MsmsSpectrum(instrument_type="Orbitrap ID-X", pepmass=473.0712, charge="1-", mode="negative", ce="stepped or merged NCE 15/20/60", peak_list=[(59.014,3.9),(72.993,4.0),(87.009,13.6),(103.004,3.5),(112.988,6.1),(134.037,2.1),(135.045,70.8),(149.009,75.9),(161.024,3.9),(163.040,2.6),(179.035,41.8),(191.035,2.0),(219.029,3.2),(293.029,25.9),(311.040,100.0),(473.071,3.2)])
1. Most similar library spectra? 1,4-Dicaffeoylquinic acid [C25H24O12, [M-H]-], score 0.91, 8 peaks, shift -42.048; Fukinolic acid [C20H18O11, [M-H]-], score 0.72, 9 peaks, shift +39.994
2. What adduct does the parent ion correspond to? [M-H]-
3. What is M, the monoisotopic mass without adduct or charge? 474.0798
4. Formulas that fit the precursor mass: C15H15FN6O11 (+0.4 ppm), C14H10F4N10O5 (+2.7 ppm), C22H18O12 (-2.8 ppm); 234 CHNOPSFCl formulas within 5 ppm
5. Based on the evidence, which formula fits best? C22H18O12
6. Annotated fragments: 311.040 C13H11O9-, 293.029 C13H9O8-, 179.035 C9H7O4-, 149.009 C4H5O6-, 135.045 C8H7O2-
7. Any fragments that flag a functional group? 179.035 = caffeate; 59.014 = acetate or sugar cross-ring ion
8. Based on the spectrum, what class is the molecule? Organic acids and derivatives > Carboxylic acids and derivatives > Tetracarboxylic acids and derivatives
9. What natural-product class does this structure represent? Shikimates and Phenylpropanoids; Phenylpropanoids (C6-C3)
10. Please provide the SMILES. O=C(C=Cc1ccc(O)c(O)c1)OC(C(=O)O)C(OC(=O)C=Cc1ccc(O)c(O)c1)C(=O)O
11. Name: Chicoric acid
12. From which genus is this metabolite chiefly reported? Echinacea
